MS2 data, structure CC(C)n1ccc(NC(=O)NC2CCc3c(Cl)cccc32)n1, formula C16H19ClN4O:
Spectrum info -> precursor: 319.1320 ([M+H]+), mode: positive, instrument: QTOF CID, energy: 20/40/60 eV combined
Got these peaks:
strong (>30%): 110.0360 115.0553 [C9H7+] 116.0622 [C9H8+] 151.0317 [C9H8Cl+] 152.0829 169.1092 [C7H13N4O+]
medium (5-30%): 127.0623 [C4H7N4O+]
weak (<5%): 82.0411 [C3H4N3+] 109.0511 [C4H5N4+]
CCS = 259.9
